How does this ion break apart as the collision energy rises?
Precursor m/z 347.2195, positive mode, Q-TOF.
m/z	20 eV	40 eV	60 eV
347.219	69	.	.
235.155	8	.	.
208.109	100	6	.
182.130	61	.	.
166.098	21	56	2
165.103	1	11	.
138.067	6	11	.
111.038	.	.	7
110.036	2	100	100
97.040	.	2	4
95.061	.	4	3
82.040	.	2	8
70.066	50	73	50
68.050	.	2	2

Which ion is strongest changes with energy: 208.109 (C10H14N3O2+) at the low end, 110.036 (C4H4N3O+) at the high end.
Ion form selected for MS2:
[M+H]+
Main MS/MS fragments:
208.109 C10H14N3O2+, 182.130 C9H16N3O+, 166.098 C8H12N3O+, 165.103 C9H13N2O+, 138.067 C6H8N3O+, 110.036 C4H4N3O+, 70.066 C4H8N+
What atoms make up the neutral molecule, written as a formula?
C17H26N6O2
Top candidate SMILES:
CC(C)Cn1cc(NC(=O)N2CCCC2c2noc(C(C)C)n2)cn1
Name:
N-[1-(2-methylpropyl)-1H-pyrazol-4-yl]-2-[5-(propan-2-yl)-1,2,4-oxadiazol-3-yl]pyrrolidine-1-carboxamide
